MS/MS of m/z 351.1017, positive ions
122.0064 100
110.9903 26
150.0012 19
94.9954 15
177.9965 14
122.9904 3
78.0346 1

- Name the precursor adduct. [M+H]+
- Which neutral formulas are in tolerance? C12H25F2O3PS2 (-1.9 ppm), C16H18N2O5S (+2.2 ppm), C14H20F2N2O2S2 (+2.8 ppm), C14H15ClF4N4 (+6.5 ppm); 114 CHNOPSFCl formulas within 10 ppm
- Write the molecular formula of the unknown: C16H18N2O5S
- Assign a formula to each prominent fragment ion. 177.9965 C8H4NO2S+, 150.0012 C7H4NOS+, 122.0064 C6H4NS+
- What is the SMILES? O=C(O)CCN(CC1CCCO1)C(=O)c1ncoc1-c1cccs1
- Which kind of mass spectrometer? Bruker timsTOF Pro 2
- Collision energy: 60 eV
- CCS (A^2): 174.6
